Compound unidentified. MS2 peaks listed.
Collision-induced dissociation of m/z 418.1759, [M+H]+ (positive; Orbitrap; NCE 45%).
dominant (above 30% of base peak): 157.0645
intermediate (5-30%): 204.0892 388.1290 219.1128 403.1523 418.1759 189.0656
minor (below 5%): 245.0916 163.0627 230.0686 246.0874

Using [M+H]+, the arithmetic 418.1759 - 1.0073 gives 417.1686 Da for M.
Even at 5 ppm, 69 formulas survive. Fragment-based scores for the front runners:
C14H21F2N9O4 +0.4 ppm, 100%
C24H23N3O4 -0.6 ppm, 100%
C19H24ClN7O2 +1.5 ppm, 100%
Equal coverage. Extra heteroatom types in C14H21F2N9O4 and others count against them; C24H23N3O4 stands (-0.6 ppm, RDBE 15).
Fragment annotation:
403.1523 C23H21N3O4+, loss of a methyl radical (CH3)
388.1290 C22H18N3O4+, loss of C2H6
219.1128 C12H15N2O2+, loss of C12H9NO2
204.0892 C11H12N2O2+, loss of C13H12NO2
157.0645 C11H9O+, loss of C13H15N3O3
For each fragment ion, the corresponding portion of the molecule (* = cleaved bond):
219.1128 *c1cc(-c2cc(OC)ccc2OC)nn1C
157.0645 *Cc1ccc(-c2ccoc2)cc1
Our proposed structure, COc1ccc(OC)c(-c2cc(C(=O)NCc3ccc(-c4ccoc4)cc3)n(C)n2)c1, matches the formula C24H23N3O4.
